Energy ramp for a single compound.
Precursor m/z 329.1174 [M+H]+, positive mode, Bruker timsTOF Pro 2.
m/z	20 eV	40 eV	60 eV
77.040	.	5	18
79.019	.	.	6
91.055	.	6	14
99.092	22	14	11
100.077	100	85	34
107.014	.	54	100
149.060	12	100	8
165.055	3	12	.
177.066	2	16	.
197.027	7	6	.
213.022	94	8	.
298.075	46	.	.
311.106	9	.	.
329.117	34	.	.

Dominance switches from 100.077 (C5H10NO+) to 107.014 (C6H3O2+) across the collision energy range.
1. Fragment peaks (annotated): 298.075 C13H16NO5S+, 213.022 C9H9O4S+, 149.060 C9H9O2+, 107.014 C6H3O2+, 100.077 C5H10NO+, 99.092 C5H11N2+, 91.055 C7H7+, 77.040 C6H5+
2. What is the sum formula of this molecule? C14H20N2O5S
3. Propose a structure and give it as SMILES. CNC(=O)CCCNS(=O)(=O)c1ccc2c(c1)OCCCO2
